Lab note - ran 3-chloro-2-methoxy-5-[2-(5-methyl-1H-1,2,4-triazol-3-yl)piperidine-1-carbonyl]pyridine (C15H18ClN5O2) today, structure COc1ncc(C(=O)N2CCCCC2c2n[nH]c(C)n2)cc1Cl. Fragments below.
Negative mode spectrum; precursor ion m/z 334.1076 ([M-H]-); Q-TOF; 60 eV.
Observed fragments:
# strong, >30%
95.0489 [C6H7O-], 121.0642, 132.0560 [C7H6N3-], 148.0875 [C8H10N3-]
# medium, 5-30%
91.0293 [C5H3N2-], 92.0506 [C6H6N-], 96.0565 [C4H6N3-], 126.9837, 127.9911 [C5H3ClNO-], 146.0704 [C8H8N3-], 182.9981 [C7H4ClN2O2-], 191.0938 [C9H11N4O-]
# weak, <5%
82.0415 [C3H4N3-], 108.0582, 136.0893, 163.0981 [C8H11N4-]
Collision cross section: 182.1
